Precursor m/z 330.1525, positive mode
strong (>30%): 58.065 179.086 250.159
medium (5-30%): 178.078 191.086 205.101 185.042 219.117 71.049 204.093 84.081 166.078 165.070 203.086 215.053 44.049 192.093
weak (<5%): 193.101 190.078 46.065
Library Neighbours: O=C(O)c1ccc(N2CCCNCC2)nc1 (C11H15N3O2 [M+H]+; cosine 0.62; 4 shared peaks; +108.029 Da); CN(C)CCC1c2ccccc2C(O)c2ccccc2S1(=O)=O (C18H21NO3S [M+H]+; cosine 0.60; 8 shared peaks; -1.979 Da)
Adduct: [M+H]+
Formula: C19H23NO2S
Fragments: 250.159 C18H20N+, 219.117 C17H15+, 205.101 C16H13+, 191.086 C15H11+, 185.042 C12H9S+, 179.086 C14H11+, 178.078 C14H10+, 58.065 C3H8N+
Rdbe: 9
Smiles: CN(C)CCCC1c2ccccc2-c2ccccc2CS1(=O)=O
Name: 3-(6,6-dioxido-5,7-dihydrodibenzo[c,e]thiepin-5-yl)-N,N-dimethyl-1-propanamine
Instrument: Orbitrap ID-X
Collision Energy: NCE 60
